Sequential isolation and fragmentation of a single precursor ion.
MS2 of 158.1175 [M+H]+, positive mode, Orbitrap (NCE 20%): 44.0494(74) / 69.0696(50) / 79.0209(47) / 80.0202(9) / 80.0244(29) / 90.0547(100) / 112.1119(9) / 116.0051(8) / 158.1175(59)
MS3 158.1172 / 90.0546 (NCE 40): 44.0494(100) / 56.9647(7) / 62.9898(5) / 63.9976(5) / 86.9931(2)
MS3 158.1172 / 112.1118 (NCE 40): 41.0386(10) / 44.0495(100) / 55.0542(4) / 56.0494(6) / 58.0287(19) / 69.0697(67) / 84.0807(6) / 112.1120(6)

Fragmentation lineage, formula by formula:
C8H16NO2+, minus C5H8 gives C3H8NO2+
C8H16NO2+, minus CH2O2 gives C7H14N+
Based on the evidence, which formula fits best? C8H15NO2. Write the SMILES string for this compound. CC(NC1CCCC1)C(=O)O.
